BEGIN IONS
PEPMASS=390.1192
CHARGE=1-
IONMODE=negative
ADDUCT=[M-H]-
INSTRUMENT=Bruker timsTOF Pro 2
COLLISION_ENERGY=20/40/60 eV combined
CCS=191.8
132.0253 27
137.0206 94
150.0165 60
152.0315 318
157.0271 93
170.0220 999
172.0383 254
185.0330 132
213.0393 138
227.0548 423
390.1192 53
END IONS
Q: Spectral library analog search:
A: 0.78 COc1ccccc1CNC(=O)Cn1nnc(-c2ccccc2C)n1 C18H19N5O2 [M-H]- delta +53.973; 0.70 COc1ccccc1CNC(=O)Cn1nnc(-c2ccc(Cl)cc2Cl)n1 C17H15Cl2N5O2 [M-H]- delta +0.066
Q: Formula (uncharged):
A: C18H16F3N5O2
Q: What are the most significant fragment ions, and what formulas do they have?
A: 227.0548 C9H6F3N4-, 213.0393 C8H4F3N4-
Q: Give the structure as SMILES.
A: COc1ccccc1CNC(=O)Cn1nnc(-c2cccc(C(F)(F)F)c2)n1
Q: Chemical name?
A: N-[(2-methoxyphenyl)methyl]-2-{5-[3-(trifluoromethyl)phenyl]-2H-1,2,3,4-tetrazol-2-yl}acetamide
